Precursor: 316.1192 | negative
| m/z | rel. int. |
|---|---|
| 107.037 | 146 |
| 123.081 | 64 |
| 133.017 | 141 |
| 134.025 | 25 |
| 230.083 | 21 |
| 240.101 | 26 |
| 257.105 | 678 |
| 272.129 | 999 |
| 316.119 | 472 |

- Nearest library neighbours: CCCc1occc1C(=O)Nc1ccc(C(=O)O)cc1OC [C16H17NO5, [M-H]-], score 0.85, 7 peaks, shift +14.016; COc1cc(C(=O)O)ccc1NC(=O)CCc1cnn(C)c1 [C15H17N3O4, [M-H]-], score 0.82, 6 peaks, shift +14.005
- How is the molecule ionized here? [M-H]-
- State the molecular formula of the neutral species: C17H19NO5
- Peak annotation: 272.129 C16H18NO3-, 257.105 C15H15NO3-, 133.017 C7H3NO2-
- Annotation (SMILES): COc1cc(C(=O)O)ccc1NC(=O)c1cc(C(C)C)oc1C
- Instrument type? Bruker timsTOF Pro 2
- Which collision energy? stepped 20/40/60 eV
- Collision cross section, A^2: 269.6
